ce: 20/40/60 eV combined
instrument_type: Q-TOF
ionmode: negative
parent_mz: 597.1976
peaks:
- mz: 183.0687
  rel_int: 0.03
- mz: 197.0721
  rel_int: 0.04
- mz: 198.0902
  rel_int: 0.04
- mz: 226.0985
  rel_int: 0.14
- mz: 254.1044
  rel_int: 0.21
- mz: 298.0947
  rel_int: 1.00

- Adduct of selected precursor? [2M-H]-
- Molecular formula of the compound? C14H13N5O3
- Calculated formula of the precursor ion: C28H25N10O6-
- Annotated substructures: carboxylic acid; lactam; benzene ring
- Compound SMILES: O=C(O)CCC12CCC(=O)N1c1ccccc1-c1nnnn12
